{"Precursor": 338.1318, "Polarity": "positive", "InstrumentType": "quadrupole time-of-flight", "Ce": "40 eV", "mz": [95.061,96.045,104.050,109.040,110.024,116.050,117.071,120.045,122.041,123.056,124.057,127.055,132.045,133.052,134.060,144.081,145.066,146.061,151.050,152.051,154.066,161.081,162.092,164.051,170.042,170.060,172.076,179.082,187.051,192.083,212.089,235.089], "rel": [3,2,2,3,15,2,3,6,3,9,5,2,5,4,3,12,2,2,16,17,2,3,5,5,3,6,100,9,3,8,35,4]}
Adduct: [M+H]+
Formula: C16H17F2N3O3
Smiles: Cc1cc(C(=O)NC2CCN(c3ccccc3OC(F)F)C2)no1
